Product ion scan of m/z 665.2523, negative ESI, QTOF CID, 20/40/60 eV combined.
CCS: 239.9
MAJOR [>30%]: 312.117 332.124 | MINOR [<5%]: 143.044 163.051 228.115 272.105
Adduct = [2M-H]-
Neutral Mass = 333.1300
Formula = C14H18F3N3O3
Smiles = Cc1nn(CC(F)(F)F)cc1C(=O)NC1CC(CCC(=O)O)C1
